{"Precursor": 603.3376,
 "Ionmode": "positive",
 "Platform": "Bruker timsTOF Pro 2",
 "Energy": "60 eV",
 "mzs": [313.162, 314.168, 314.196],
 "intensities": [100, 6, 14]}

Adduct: [2M+Na]+
Formula: C15H22N4O2
Precursor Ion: C30H44N8NaO4+
